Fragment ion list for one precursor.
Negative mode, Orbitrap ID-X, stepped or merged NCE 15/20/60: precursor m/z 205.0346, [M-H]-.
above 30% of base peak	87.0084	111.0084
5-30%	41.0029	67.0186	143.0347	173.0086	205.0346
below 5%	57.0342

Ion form [M-H]-; neutral M computed as 205.0346 + 1.0073 = 206.0419.
Of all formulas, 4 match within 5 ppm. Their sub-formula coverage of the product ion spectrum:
C6H5F3N4O +1.6 ppm, 10%
C8H11FO3S +2.8 ppm, 84%
C7H10O7 -3.8 ppm, 100%
m/z 143.0347 fits C7H10O7 (as C6H7O4-) and rules out C8H11FO3S.
Formula C7H10O7 matches the most product ion signal (-3.8 ppm, 3 rings plus double bonds).
So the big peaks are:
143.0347 C6H7O4-, loss of CH2O3
111.0084 C5H3O3-, loss of C2H6O4
87.0084 C3H3O3-, loss of C4H6O4
67.0186 C4H3O-, loss of C3H6O6
41.0029 C2HO-, loss of C5H8O6
Output: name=3-Hydroxy-3-(methoxycarbonyl)pentanedioic acid; formula=C7H10O7; smiles=COC(=O)C(O)(CC(=O)O)CC(=O)O
